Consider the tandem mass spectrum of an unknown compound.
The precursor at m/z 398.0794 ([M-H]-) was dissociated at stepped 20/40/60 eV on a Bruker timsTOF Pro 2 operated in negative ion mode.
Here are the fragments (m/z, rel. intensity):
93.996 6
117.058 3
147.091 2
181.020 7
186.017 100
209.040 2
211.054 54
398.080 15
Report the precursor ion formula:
C17H15F3N3O3S-
Identify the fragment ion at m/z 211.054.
C9H11N2O2S-
Which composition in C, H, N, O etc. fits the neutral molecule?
C17H16F3N3O3S
Give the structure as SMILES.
CNS(=O)(=O)c1ccc2c(c1)N(C(=O)Cc1cccc(C(F)(F)F)n1)CC2
